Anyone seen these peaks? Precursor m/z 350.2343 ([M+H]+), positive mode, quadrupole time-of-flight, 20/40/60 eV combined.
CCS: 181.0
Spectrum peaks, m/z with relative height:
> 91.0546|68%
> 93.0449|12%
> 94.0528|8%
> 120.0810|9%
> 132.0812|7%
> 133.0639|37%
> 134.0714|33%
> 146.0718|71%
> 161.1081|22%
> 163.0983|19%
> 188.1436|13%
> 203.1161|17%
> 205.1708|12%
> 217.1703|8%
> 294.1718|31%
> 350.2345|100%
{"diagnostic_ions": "91.0546 = benzyl/tropylium", "formula": "C21H27N5", "rdbe": "11", "smiles": "CC1(C)CC(NCCc2nnc3ccccn23)CN1Cc1ccccc1"}
